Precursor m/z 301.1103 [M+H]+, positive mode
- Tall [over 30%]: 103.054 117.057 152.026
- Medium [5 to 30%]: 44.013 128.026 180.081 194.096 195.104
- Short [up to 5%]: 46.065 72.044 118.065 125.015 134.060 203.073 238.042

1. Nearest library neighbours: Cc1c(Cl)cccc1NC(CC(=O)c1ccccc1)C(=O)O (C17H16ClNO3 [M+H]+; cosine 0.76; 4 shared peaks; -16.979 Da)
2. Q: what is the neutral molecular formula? C17H17ClN2O
3. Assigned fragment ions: 152.026 C8H7ClN+, 117.057 C8H7N+, 103.054 C8H7+
4. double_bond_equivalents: 10
5. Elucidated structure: C1(C)(c2ccccc2)OC(=NCC)Nc2ccc(Cl)cc21
6. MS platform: Orbitrap ID-X
7. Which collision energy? 60% (normalized)
